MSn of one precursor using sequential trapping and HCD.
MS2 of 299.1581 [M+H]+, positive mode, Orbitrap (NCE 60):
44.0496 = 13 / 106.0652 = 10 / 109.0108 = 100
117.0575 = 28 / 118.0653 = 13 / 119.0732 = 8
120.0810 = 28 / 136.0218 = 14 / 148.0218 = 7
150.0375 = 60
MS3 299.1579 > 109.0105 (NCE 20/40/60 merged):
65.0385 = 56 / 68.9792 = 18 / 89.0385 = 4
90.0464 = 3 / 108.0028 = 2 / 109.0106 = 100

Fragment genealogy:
C18H23N2S+ -(C12H18N2)-> C6H5S+
Top-ranked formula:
C18H22N2S
Known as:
Vortioxetine
Inferred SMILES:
Cc1ccc(Sc2ccccc2N2CCNCC2)c(C)c1
